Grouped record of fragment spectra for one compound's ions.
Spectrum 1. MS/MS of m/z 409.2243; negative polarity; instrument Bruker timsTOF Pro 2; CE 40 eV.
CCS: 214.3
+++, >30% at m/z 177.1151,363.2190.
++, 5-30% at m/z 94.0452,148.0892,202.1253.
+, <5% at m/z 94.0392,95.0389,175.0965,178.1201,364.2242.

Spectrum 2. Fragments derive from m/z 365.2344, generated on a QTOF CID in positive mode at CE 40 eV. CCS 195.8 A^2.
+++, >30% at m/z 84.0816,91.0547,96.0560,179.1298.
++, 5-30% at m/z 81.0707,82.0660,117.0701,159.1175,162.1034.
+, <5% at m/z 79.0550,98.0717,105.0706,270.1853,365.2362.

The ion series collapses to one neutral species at 364.2261 from 409.2243 as [M+HCOO]-; 364.2271 from 365.2344 as [M+H]+.
{"formula": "C22H28N4O", "fragments": "from the [M+H]+ precursor, 179.1298 C9H15N4+, 159.1175 C12H15+, 96.0560 C4H6N3+, 91.0547 C7H7+, 84.0816 C5H10N+", "smiles": "O=C(C1CCC(c2ccccc2)CC1)N1CCC(Nc2cccnn2)CC1"}
